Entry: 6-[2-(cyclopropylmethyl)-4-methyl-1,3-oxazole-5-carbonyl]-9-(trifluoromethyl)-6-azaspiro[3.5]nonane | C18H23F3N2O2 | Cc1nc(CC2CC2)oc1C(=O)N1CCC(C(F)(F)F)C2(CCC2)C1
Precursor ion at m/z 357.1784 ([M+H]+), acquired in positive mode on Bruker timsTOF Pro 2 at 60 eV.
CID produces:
peakList = {84.045: 28, 96.045: 22, 97.052: 30, 108.081: 22, 109.045: 34, 115.036: 32, 124.039: 16, 127.036: 19, 129.051: 20, 135.042: 17, 136.076: 14, 149.059: 17, 152.088: 12, 154.103: 34, 164.069: 100, 166.085: 12, 190.084: 15, 192.100: 27, 202.084: 10, 329.148: 11}
CCS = 185.7
